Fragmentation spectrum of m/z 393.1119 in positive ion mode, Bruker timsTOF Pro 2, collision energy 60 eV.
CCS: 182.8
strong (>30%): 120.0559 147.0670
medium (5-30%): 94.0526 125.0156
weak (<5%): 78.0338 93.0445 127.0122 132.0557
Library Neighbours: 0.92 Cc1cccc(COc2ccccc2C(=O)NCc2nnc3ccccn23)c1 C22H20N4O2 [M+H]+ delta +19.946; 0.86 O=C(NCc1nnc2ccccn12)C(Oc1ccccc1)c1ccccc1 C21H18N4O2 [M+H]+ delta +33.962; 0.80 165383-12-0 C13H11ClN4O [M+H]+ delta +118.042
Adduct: [M+H]+
Formula: C21H17ClN4O2
Precursor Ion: C21H18ClN4O2+
Fragments: 147.0670 C7H7N4+, 125.0156 C7H6Cl+, 120.0559 C6H6N3+
Groups: amide, benzene ring, pyridine, aryl chloride
Smiles: O=C(NCc1nnc2ccccn12)c1ccccc1OCc1ccc(Cl)cc1
